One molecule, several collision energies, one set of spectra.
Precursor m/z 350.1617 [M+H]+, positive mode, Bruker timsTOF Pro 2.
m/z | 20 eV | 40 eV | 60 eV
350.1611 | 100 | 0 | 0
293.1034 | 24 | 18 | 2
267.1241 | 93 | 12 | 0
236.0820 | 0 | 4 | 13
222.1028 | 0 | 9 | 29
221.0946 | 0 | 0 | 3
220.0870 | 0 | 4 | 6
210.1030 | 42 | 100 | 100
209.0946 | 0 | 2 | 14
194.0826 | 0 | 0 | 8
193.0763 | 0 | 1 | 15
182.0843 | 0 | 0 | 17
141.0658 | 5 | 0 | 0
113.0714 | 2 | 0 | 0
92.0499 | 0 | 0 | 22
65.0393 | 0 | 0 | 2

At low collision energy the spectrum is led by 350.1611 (C19H20N5O2+); at high energy, 210.1030 (C13H12N3+) takes over.
{"fragments": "293.1034 C16H13N4O2+; 267.1241 C15H15N4O+; 236.0820 C14H10N3O+; 222.1028 C14H12N3+; 210.1030 C13H12N3+; 193.0763 C13H9N2+; 92.0499 C6H6N+", "formula": "C19H19N5O2", "smiles": "O=C(CNC(=O)NC1CC1)Nc1cccc(-c2nc3ccccc3[nH]2)c1"}
